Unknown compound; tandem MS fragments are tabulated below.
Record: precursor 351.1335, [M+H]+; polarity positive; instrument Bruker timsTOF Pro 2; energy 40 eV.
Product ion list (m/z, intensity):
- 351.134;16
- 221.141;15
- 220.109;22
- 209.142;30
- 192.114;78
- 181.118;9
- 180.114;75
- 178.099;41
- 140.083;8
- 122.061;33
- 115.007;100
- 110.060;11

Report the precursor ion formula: C15H20ClN6O2+. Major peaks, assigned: 221.141 C11H17N4O+, 220.109 C11H14N3O2+, 140.083 C6H10N3O+, 115.007 C4H4ClN2+, 110.060 C6H8NO+. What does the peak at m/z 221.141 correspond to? C11H17N4O+. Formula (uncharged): C15H19ClN6O2. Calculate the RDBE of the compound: 9. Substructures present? amide; pyrrolidine; pyrazole; pyrimidine; aryl chloride. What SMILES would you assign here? CN(C)c1nc(O)cc(C2CCN(C(=O)Cn3cc(Cl)cn3)C2)n1.
